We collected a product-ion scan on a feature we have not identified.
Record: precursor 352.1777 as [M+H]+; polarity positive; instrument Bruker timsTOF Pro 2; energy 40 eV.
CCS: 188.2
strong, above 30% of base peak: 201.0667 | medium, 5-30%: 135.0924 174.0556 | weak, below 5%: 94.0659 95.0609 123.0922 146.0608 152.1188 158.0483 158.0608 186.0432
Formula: C19H21N5O2
Smiles: COc1ccc(-c2n[nH]cc2C(=O)N2CCC(c3cnn(C)c3)C2)cc1
